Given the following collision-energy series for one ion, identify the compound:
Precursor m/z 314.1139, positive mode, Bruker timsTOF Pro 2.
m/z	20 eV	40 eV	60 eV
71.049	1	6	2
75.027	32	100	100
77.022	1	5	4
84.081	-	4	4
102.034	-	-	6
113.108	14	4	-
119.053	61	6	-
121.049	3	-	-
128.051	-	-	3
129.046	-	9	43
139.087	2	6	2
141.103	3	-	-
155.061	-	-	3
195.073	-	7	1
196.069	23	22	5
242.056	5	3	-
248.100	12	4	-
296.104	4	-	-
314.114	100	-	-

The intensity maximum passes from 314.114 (C14H18F2N3OS+) at low energy to 75.027 (C3H7S+) at high energy.
adduct: [M+H]+
fragments: 248.100 C13H12F2N3+; 196.069 C9H8F2N3+; 119.053 C5H11OS+; 75.027 C3H7S+
formula: C14H17F2N3OS
smiles: CSC(CO)C(C)Nc1nc(C(F)F)nc2ccccc12
name: 3-{[2-(difluoromethyl)quinazolin-4-yl]amino}-2-(methylsulfanyl)butan-1-ol
